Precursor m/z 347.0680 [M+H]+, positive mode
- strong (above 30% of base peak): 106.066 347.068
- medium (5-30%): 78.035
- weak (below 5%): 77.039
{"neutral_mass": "346.0599", "formula": "C14H13F3N2O3S", "fragments": "106.066 C7H8N+", "rdbe": "8", "name": "N-[1-(pyridin-2-yl)ethyl]-2-(trifluoromethoxy)benzene-1-sulfonamide", "smiles": "CC(NS(=O)(=O)c1ccccc1OC(F)(F)F)c1ccccn1", "instrument": "Bruker timsTOF Pro 2", "collision_energy": "stepped 20/40/60 eV", "ccs": "166.2"}
